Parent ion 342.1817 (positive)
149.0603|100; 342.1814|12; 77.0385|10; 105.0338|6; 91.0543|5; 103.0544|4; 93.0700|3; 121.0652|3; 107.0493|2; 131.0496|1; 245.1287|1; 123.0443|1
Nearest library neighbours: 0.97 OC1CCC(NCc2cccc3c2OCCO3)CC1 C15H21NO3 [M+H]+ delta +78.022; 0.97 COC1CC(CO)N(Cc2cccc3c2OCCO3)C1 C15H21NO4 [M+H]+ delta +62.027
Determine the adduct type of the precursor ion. [M+H]+
Provide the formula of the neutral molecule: C19H23N3O3
Key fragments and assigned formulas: 149.0603 C9H9O2+, 105.0338 C7H5O+, 103.0544 C8H7+, 91.0543 C7H7+, 77.0385 C6H5+
functional_groups: lactam, benzene ring, pyrazole
Proposed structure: c12cccc(Cn3nc(C)c(C4CCCC(=O)N4)c3C)c1OCCO2
Instrument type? Bruker timsTOF Pro 2
Collision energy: 20/40/60 eV combined
CCS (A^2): 184.9
